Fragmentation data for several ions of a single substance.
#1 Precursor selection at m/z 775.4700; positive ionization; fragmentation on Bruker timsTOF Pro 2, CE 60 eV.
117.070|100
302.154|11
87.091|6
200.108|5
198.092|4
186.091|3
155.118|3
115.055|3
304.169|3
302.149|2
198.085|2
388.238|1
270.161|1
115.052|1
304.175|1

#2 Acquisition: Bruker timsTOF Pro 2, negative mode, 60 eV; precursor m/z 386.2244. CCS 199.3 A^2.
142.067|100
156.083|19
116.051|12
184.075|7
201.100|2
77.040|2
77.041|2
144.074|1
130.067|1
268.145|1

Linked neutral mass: 387.2314 from 775.4700 as [2M+H]+; 387.2317 from 386.2244 as [M-H]-
FORMULA: C25H29N3O
FRAGMENTS: from the [M-H]- precursor, 156.083 C11H10N-; 142.067 C10H8N-; 116.051 C8H6N-
SMILES: c1cccc(C=CCN2CCN(C(=O)CCCc3c[nH]c4ccccc34)CC2)c1
